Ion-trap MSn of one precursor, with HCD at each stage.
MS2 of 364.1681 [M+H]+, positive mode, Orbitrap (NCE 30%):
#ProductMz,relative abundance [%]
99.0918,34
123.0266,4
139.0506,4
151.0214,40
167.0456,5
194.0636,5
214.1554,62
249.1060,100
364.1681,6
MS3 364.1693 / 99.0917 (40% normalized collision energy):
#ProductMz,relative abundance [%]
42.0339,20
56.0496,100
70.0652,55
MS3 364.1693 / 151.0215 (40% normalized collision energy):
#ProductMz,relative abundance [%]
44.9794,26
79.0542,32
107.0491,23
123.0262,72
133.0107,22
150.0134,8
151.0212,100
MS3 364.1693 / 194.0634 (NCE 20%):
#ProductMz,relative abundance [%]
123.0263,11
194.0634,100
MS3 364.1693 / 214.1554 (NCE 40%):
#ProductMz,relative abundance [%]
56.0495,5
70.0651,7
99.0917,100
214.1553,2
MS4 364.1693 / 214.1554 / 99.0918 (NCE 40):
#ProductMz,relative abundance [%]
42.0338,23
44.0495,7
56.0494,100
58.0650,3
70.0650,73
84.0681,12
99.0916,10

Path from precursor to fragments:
C18H26N3O3S+, minus C13H15NO3S gives C5H11N2+
C18H26N3O3S+, minus C10H19N3O2 gives C8H7OS+
C18H26N3O3S+, minus C8H14N2O2 gives C10H12NOS+
C18H26N3O3S+, minus C8H6OS gives C10H20N3O2+, minus C5H9NO2 gives C5H11N2+
Formula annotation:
C18H25N3O3S
State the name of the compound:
rac-1-(morpholin-4-yl)-2-{4-[(1R,2R)-2-(thiophen-3-yl)cyclopropanecarbonyl]piperazin-1-yl}ethan-1-one
Structure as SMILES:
O=C(CN1CCN(C(=O)C2CC2c2ccsc2)CC1)N1CCOCC1
